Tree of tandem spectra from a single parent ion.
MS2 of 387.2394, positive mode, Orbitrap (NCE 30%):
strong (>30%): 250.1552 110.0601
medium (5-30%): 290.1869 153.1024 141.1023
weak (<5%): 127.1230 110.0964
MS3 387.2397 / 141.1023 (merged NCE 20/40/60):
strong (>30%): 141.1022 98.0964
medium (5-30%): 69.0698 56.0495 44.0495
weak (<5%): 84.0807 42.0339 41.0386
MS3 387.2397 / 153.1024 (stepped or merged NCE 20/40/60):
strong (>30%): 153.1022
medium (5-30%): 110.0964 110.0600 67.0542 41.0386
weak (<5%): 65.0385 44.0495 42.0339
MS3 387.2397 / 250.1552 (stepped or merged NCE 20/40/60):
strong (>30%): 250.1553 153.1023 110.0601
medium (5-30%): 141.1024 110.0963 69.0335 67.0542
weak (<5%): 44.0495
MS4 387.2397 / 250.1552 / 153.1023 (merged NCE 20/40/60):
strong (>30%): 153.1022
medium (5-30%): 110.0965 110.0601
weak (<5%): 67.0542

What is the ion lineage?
C21H31N4O3+, minus C14H18N2O2 gives C7H13N2O+
C21H31N4O3+, minus C13H18N2O2 gives C8H13N2O+
C21H31N4O3+, minus C8H11NO gives C13H20N3O2+, minus C5H7NO gives C8H13N2O+
{"adduct": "[M+H]+", "formula": "C21H30N4O3", "smiles": "Cc1nc(CN2CCC(CNC(=O)NCc3cccc(CO)c3)CC2)oc1C"}
